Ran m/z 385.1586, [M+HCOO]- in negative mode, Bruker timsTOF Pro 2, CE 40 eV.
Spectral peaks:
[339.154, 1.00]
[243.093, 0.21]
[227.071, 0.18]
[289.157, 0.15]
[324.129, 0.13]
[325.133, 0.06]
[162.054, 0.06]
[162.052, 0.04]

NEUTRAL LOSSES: CH2O2 (formic acid from the adduct) to 339.154
FORMULA: C17H22F2N2O3
SMILES: CC(NC(=O)CN1CCCCCC1=O)c1cccc(OC(F)F)c1
NAME: N-{1-[3-(difluoromethoxy)phenyl]ethyl}-2-(2-oxoazepan-1-yl)acetamide
